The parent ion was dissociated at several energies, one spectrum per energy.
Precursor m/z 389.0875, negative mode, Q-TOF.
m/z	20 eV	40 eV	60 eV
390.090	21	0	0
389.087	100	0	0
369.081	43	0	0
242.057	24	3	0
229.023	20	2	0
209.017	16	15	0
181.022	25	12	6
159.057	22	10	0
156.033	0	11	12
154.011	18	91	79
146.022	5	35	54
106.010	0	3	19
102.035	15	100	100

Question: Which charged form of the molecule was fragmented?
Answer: [M-H]-
Question: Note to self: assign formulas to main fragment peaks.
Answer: 369.081 C18H11F2N4O3-; 242.057 C12H8N3O3-; 229.023 C9H4F3N2O2-; 209.017 C9H3F2N2O2-; 181.022 C8H3F2N2O-; 159.057 C9H7N2O-; 156.033 C9H4N2O-; 154.011 C7H2F2NO-
Question: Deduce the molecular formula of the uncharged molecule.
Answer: C18H13F3N4O3
Question: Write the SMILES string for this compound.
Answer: Cn1nc(C(=O)NCC(=O)Nc2ccc(F)c(F)c2F)c2ccccc2c1=O
